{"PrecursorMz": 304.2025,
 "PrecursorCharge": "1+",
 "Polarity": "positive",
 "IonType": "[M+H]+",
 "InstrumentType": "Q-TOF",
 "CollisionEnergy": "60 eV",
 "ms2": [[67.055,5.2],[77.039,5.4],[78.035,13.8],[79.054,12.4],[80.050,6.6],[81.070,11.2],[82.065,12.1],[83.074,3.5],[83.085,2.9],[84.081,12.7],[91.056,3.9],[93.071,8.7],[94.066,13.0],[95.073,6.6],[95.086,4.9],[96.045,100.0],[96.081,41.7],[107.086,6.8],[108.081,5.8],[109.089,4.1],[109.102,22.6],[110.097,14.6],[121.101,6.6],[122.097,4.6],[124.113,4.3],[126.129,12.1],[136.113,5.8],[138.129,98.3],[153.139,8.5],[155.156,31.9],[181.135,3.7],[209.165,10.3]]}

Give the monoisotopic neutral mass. 303.1947. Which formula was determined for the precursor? C17H26N3O2+. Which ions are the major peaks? 155.156 C9H19N2+; 138.129 C9H16N+; 109.102 C8H13+; 96.081 C6H10N+; 96.045 C5H6NO+. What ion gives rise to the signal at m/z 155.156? C9H19N2+. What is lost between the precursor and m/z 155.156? C8H7NO2. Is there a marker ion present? 84.081 = tetrahydropyridinium (piperidine type). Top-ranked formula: C17H25N3O2. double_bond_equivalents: 7. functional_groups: amide, secondary amine, pyridine, piperidine, pyrrolidine. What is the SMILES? CC1CC2(CCNCC2)CN1C(=O)CCn1ccccc1=O. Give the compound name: 1-(3-{3-methyl-2,8-diazaspiro[4.5]decan-2-yl}-3-oxopropyl)-1,2-dihydropyridin-2-one.
